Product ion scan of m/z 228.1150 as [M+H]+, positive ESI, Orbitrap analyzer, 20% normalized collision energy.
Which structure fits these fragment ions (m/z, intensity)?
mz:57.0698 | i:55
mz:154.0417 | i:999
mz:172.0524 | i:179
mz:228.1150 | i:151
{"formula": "C12H18ClNO", "fragments": "172.0524 C8H11ClNO+, 154.0417 C8H9ClN+, 57.0698 C4H9+", "rdbe": "4", "class": "Halobenzenes", "groups": "alcohol, secondary amine, benzene ring, aryl chloride", "smiles": "CC(C)(C)NCC(O)c1ccccc1Cl"}
